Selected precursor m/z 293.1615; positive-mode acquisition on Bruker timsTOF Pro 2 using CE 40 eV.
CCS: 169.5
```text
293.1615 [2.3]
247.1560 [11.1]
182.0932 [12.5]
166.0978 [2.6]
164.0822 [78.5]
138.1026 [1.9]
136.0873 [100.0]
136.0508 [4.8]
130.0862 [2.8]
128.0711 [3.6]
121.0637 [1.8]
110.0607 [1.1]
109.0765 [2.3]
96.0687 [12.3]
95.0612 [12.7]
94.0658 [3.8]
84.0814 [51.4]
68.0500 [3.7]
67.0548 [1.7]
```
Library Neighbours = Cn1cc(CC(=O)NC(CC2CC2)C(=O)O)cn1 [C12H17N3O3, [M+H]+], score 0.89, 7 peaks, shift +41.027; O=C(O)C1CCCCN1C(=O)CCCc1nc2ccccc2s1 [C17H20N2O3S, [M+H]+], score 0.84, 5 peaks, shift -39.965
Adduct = [M+H]+
Formula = C14H20N4O3
Fragments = 247.1560 C13H19N4O+; 164.0822 C8H10N3O+; 136.0873 C7H10N3+; 136.0508 C6H6N3O+; 84.0814 C5H10N+
Smiles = CC1CCC(C(=O)O)N1C(=O)Cc1nc(C2CC2)nn1C
